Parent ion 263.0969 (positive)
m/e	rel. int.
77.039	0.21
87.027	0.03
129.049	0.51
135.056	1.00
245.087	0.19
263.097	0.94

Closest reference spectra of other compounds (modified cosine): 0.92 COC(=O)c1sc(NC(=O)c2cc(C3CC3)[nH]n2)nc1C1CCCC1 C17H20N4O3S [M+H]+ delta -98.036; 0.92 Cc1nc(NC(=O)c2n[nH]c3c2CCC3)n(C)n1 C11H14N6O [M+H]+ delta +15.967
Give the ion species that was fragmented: [M+H]+
Possible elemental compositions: C7H17F2N2O4P (+0.9 ppm), C12H14N4OS (+3.0 ppm), C9H12F6N2 (-3.2 ppm), C11H16ClFN2O2 (+4.5 ppm); 25 CHNOPSFCl formulas within 10 ppm
Elemental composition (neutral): C12H14N4OS
From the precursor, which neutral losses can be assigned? H2O (water) to 245.087
SMILES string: C1(c2cc(C(=O)Nc3nc(C)c(C)s3)n[nH]2)CC1
Putative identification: 5-cyclopropyl-N-(4,5-dimethyl-1,3-thiazol-2-yl)-1H-pyrazole-3-carboxamide
MS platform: Bruker timsTOF Pro 2
Which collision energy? 20/40/60 eV combined
CCS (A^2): 160.3
